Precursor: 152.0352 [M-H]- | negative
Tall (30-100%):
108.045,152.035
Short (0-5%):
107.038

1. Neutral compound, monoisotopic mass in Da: 153.0426
2. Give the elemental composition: C7H7NO3
3. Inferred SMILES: Cc1c[nH]cc(C(=O)O)c1=O
4. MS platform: Orbitrap ID-X
5. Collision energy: NCE 20
